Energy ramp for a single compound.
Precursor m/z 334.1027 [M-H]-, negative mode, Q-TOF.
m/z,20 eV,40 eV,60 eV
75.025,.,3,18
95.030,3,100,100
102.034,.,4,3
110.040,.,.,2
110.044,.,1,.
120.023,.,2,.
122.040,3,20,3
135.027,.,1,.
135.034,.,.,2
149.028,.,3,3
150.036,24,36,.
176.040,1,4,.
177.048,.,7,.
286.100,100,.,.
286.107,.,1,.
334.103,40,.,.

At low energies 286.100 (C15H13FN3O2-) dominates the spectrum; 95.030 (C6H4F-) does so at high energies.
Formula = C16H18FN3O2S
Smiles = CSCC1CCCN1C(=O)c1nn(-c2cccc(F)c2)cc1O
